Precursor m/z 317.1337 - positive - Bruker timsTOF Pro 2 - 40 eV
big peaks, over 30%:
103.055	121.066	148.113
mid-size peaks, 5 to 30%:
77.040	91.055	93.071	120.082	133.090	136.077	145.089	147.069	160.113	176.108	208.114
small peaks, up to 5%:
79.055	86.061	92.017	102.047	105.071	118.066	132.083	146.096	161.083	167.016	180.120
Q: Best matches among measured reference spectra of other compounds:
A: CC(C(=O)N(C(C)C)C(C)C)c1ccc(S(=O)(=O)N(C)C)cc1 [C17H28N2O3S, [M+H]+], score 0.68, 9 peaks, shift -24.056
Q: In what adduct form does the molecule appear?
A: [M+H]+
Q: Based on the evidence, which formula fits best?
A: C14H21FN2O3S
Q: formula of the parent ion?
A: C14H22FN2O3S+
Q: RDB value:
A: 5
Q: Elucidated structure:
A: CC(NC(=O)C(C)(C)F)c1ccc(S(=O)(=O)N(C)C)cc1
